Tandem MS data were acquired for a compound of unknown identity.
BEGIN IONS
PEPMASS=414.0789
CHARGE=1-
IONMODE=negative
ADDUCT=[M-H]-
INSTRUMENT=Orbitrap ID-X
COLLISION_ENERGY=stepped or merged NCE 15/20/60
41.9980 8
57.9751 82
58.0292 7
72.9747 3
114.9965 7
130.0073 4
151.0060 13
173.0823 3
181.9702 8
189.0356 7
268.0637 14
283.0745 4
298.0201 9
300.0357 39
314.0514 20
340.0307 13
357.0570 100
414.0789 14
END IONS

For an [M-H]- ion, the uncharged species has mass 414.0789 + 1.0073 = 415.0862 Da.
Formula: C19H18ClN5O2S, -1.9 ppm, RDBE 13 (one of 110 candidates at 5 ppm).
With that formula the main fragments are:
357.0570 C17H14ClN4OS-, loss of C2H3NO
114.9965 C3H3N2OS-, loss of C16H14ClN3O
58.0292 C2H4NO-, loss of C17H13ClN4OS
57.9751 CNS-, loss of C18H17ClN4O2
41.9980 CNO-, loss of C18H17ClN4OS; cyanate
Candidate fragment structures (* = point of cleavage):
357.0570 *NC(=O)CSc1nnc(Cc2ccccc2)n1-c1ccc(Cl)cc1
58.0292 *C(=O)NC
Our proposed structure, n1(-c2ccc(Cl)cc2)c(Cc2ccccc2)nnc1SCC(=O)NC(=O)NC, matches the formula C19H18ClN5O2S.
